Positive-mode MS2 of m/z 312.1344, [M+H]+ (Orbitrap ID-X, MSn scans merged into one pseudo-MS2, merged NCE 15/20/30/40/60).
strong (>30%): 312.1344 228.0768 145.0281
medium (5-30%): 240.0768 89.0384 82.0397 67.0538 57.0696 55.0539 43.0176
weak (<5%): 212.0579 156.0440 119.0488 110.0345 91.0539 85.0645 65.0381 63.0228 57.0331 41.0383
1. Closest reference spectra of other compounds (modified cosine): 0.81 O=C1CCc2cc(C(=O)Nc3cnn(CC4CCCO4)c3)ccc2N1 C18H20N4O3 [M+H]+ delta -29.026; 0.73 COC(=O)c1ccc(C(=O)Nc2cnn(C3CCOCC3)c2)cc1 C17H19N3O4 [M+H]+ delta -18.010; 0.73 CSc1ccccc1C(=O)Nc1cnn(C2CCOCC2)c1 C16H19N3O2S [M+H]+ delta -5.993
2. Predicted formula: C17H17N3O3
3. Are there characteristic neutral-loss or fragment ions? 57.0696 = butyl cation
4. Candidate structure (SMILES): O=C(Nc1cnn(C2CCOCC2)c1)c1cc2ccccc2o1
